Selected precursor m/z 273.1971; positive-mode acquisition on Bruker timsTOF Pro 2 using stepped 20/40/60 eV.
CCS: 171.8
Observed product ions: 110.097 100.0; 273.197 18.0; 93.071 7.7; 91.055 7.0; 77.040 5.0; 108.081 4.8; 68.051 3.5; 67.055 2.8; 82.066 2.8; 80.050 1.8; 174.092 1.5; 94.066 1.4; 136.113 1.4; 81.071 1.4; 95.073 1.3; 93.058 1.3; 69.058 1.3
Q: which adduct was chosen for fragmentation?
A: [M+H]+
Q: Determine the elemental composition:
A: C17H24N2O
Q: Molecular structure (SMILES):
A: C1CC(C2CC2)NC1C(=O)Nc1ccc(C)c(CC)c1
